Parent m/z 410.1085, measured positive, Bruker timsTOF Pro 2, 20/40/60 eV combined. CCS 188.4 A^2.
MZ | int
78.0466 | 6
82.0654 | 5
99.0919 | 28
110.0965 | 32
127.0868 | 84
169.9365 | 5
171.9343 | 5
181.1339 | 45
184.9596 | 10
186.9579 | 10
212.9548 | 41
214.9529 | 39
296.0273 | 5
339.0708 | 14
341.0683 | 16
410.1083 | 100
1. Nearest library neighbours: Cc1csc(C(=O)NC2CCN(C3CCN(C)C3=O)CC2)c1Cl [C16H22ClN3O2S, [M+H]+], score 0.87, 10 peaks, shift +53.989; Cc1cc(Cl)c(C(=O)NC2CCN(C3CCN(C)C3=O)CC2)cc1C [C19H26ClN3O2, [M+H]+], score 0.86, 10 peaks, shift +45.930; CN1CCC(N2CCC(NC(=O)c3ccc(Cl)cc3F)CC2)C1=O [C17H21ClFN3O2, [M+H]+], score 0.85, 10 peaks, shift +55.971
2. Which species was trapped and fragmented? [M+H]+
3. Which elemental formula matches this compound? C18H24BrN3O3
4. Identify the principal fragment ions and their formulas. 339.0708 C15H20BrN2O2+, 212.9548 C8H6BrO2+, 184.9596 C7H6BrO+, 181.1339 C10H17N2O+, 127.0868 C6H11N2O+, 110.0965 C7H12N+, 99.0919 C5H11N2+, 78.0466 C6H6+
5. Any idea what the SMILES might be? COc1ccc(Br)c(C(=O)NC2CCN(C3CCN(C)C3=O)CC2)c1
6. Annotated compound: 2-bromo-5-methoxy-N-[1-(1-methyl-2-oxopyrrolidin-3-yl)piperidin-4-yl]benzamide
